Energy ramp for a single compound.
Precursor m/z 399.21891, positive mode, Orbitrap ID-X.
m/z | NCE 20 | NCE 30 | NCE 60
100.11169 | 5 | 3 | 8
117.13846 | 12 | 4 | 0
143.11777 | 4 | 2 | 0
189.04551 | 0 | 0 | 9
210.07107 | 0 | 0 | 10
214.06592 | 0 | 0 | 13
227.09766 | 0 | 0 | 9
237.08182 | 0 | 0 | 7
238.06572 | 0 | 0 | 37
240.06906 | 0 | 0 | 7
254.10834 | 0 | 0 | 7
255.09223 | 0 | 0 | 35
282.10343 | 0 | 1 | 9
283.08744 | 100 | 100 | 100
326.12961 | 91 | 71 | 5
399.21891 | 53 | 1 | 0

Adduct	[M+H]+
Formula	C22H27FN4O2
Name	Sunitinib
Smiles	CCN(CC)CCNC(=O)c1c(C)[nH]c(C=C2C(=O)Nc3ccc(F)cc32)c1C
